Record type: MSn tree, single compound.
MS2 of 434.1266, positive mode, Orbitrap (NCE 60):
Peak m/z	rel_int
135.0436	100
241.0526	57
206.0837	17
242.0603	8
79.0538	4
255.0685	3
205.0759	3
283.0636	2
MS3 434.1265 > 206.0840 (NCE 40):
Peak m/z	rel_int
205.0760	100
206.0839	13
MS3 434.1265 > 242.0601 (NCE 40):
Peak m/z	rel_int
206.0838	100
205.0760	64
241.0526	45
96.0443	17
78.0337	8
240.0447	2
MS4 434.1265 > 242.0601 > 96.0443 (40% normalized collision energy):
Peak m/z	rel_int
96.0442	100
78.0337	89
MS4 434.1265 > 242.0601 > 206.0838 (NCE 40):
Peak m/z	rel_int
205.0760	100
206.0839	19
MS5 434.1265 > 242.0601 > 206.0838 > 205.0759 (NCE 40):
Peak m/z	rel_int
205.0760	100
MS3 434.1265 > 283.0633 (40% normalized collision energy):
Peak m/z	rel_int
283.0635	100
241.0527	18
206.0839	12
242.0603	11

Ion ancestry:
C24H21ClN3O3+ -(C10H11ClNO3)-> C14H10N2+
C24H21ClN3O3+ -(C8H9NO2)-> C16H12ClN2O+
- What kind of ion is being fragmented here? [M+H]+
- Suggest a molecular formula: C24H20ClN3O3
- Name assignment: N-[(2H-1,3-BENZODIOXOL-5-YL)METHYL]-3-[2-(4-CHLOROPHENYL)IMIDAZO[1,2-A]PYRIDIN-3-YL]PROPANAMIDE
- Structure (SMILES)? c1cc(-c2nc3ccccn3c2CCC(=O)NCc2ccc3c(c2)OCO3)ccc1Cl
